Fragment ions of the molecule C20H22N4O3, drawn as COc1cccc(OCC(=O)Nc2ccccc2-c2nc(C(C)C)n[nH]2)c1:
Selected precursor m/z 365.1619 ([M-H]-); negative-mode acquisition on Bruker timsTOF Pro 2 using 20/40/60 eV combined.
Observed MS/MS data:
201.115: 100; 365.162: 71; 185.083: 35; 241.110: 34; 108.021: 14; 123.045: 13; 198.104: 4; 170.049: 3; 211.098: 3; 213.112: 3; 144.045: 2
